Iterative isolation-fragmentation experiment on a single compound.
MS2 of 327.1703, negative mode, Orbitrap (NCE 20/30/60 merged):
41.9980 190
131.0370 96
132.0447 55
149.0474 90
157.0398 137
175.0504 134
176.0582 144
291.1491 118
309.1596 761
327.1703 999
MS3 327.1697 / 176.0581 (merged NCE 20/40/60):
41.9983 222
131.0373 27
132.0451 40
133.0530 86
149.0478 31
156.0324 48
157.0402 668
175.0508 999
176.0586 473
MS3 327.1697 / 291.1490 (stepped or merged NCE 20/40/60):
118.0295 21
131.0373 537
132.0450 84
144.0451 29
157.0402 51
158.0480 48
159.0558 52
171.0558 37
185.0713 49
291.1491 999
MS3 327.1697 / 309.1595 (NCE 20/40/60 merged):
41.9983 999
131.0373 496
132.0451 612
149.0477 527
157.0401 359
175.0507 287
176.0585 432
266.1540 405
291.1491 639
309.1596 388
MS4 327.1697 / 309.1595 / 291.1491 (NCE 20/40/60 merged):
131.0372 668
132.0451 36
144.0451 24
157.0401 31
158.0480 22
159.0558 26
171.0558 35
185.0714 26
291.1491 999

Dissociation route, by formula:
C19H23N2O3-, minus C10H15O gives C9H8N2O2-
C19H23N2O3-, minus H4O2 gives C19H19N2O-
C19H23N2O3-, minus H2O gives C19H21N2O2-, minus H2O gives C19H19N2O-
{"adduct": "[M-H]-", "formula": "C19H24N2O3", "name": "labetalol", "smiles": "CC(CCc1ccccc1)NCC(O)c1ccc(O)c(C(N)=O)c1"}
